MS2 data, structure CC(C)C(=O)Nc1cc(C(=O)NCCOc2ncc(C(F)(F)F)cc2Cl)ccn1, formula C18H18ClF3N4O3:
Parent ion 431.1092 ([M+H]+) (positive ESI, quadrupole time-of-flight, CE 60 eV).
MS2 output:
93.045 (8) [C5H5N2+]  94.053 (13) [C5H6N2+]  104.014 (4)
108.069 (3)  109.077 (10)  119.061 (7)
121.040 (15)  136.088 (49)  137.072 (4) [C7H9N2O+]
147.056 (30)  149.059 (2)  164.083 (100)
165.067 (3)  174.067 (3)  216.114 (4)
245.993 (2)  273.004 (9)
CCS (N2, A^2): 199.3
